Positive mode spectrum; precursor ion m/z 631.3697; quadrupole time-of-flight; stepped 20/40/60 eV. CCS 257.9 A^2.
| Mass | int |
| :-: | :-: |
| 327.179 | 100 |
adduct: [2M+Na]+
formula: C16H24N4O2
fragments: 327.179 C16H24N4NaO2+
rdbe: 7
